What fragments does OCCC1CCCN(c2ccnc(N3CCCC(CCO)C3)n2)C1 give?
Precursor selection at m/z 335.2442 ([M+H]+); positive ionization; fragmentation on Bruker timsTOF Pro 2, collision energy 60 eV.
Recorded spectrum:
123.0668/0.240 <C5H7N4+>, 135.0686/0.223 <C6H7N4+>, 137.0829/0.271 <C6H9N4+>, 149.0833/0.375 <C7H9N4+>, 163.0984/0.175 <C8H11N4+>, 177.1139/0.284 <C9H13N4+>, 191.1301/0.314 <C10H15N4+>, 205.1452/0.234 <C11H17N4+>, 217.1454/0.186 <C12H17N4+>, 223.1559/0.578 <C11H19N4O+>, 235.1561/1.000 <C12H19N4O+>, 247.1562/0.199 <C13H19N4O+>, 249.1720/0.478 <C13H21N4O+>, 261.1718/0.473 <C14H21N4O+>, 289.2031/0.213 <C16H25N4O+>, 335.2457/0.473 <C18H31N4O2+>
